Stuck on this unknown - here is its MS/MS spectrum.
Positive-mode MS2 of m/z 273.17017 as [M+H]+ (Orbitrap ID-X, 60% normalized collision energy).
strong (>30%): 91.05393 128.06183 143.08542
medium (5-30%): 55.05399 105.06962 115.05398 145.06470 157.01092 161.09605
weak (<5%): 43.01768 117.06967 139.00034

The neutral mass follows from [M+H]+ as 273.17017 - 1.0073 = 272.1629 Da.
A 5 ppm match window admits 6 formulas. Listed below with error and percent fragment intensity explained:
C15H28S2 -1.3 ppm, 3%
C14H24O5 +1.9 ppm, 4%
C8H17FN10 +2.7 ppm, 84%
C15H20N4O -3.0 ppm, 96%
C7H22ClFN8 -4.1 ppm, 4%
Annotation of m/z 161.09605 as C11H13O+ requires C15H20N4O; C8H17FN10 cannot supply it.
Going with C15H20N4O here - most fragments fit it, -3.0 ppm off, RDBE 8.
Given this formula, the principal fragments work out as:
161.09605 C11H13O+, loss of C4H8N4
145.06470 C10H9O+, loss of C5H12N4
143.08542 C11H11+, loss of C4H10N4O
128.06183 C10H8+, loss of C5H13N4O
117.06967 C9H9+, loss of C6H12N4O
115.05398 C9H7+, loss of C6H14N4O
55.05399 C4H7+, loss of C11H14N4O
The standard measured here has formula C15H20N4O and structure CC(C)(C)c1ccccc1C(=O)N(C)Cc1ncn[nH]1.
